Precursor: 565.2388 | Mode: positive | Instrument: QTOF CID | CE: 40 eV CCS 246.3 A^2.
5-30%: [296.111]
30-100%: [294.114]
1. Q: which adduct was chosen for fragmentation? [2M+Na]+
2. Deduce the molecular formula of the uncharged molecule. C13H21NO3S
